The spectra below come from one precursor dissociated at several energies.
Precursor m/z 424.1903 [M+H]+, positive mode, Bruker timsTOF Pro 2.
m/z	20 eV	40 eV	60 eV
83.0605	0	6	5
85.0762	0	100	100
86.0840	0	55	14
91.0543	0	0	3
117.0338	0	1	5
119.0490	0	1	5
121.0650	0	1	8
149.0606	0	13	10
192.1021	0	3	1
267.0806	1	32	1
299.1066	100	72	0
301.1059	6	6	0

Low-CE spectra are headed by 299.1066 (C13H19N2O4S+); high-CE spectra are headed by 85.0762 (C4H9N2+).
- Peak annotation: 299.1066 C13H19N2O4S+, 149.0606 C9H9O2+, 86.0840 C4H10N2+, 85.0762 C4H9N2+
- Which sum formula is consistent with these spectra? C20H29N3O5S
- Proposed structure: COC(=O)c1ccc(C)c(S(=O)(=O)N2CCN(C(=O)NC3CCCCC3)CC2)c1
